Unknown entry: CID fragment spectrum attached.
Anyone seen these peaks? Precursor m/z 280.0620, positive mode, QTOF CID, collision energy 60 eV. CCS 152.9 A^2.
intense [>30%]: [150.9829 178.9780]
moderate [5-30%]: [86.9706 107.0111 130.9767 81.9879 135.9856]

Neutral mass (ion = [M+H]+): 280.0620 - 1.0073 = 279.0547 Da.
Even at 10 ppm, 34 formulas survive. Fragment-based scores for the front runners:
C11H12F3NO2S +2.3 ppm, 100%
C10H11F2NO6 -2.6 ppm, 91%
C9H9N7O2S +3.2 ppm, 91%
Note: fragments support C11H12F3NO2S best. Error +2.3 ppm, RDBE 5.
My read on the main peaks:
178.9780 C6H2F3OS+, loss of C5H11NO
150.9829 C5H2F3S+, loss of C6H11NO2
135.9856 C6H2NOS+, loss of C5H11F3O
Q: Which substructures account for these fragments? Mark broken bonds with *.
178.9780 *C(=O)c1cscc1C(F)(F)F
150.9829 *c1cscc1C(F)(F)F
The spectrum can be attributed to 2-{1-[4-(trifluoromethyl)thiophene-3-carbonyl]azetidin-3-yl}ethan-1-ol, C11H12F3NO2S, O=C(c1cscc1C(F)(F)F)N1CC(CCO)C1.
